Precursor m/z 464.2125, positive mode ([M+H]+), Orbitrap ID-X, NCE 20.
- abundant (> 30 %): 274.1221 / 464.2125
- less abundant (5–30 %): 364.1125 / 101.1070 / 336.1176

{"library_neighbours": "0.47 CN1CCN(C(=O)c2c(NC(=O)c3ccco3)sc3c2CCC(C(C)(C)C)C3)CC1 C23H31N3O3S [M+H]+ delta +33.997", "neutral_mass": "463.2053", "formula": "C22H30FN5O3S", "rdbe": "10", "smiles": "Cc1nn(-c2ccc(F)cc2)c(C)c1S(=O)(=O)N1CCC(C(=O)N2CCN(C)CC2)CC1", "name": "1-(1-{[1-(4-FLUOROPHENYL)-3,5-DIMETHYL-1H-PYRAZOL-4-YL]SULFONYL}PIPERIDINE-4-CARBONYL)-4-METHYLPIPERAZINE"}
